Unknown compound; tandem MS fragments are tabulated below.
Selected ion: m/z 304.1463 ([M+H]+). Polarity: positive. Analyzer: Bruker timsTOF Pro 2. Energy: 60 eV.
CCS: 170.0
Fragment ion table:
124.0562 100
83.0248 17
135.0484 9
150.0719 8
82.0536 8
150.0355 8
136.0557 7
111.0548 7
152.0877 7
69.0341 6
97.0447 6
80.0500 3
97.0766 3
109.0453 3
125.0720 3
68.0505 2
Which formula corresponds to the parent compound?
C16H18FN3O2
Top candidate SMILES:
Cc1noc(CCCC(=O)N2CCCc3cc(F)ccc32)n1
